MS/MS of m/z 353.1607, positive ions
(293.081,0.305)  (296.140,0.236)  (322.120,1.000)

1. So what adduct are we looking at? [M+H]+
2. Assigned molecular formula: C19H20N4O3
3. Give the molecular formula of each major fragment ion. 322.120 C18H16N3O3+, 296.140 C17H18N3O2+
4. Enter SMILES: c12cc3c(cc1CC(C)N(C(=O)NC)N=C2c1ccc(N)cc1)OCO3
5. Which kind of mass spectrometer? Orbitrap ID-X
6. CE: NCE 30
